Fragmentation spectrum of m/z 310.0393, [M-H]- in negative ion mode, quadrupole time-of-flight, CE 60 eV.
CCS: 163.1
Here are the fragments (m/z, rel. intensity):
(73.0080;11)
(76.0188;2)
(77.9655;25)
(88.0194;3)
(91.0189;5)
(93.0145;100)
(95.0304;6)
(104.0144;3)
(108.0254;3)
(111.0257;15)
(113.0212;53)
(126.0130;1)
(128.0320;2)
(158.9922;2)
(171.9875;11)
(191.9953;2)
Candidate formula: C11H15F2NO3S2
SMILES: CSCC(C)(O)CNS(=O)(=O)c1ccc(F)cc1F
